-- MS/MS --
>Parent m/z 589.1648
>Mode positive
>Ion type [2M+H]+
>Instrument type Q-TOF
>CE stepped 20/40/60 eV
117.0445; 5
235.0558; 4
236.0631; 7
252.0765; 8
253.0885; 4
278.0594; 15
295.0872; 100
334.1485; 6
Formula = C12H14N4O3S
Name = 5-[3-(pyrrolidine-1-sulfonyl)phenyl]-1,3,4-oxadiazol-2-amine
Smiles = Nc1nnc(-c2cccc(S(=O)(=O)N3CCCC3)c2)o1
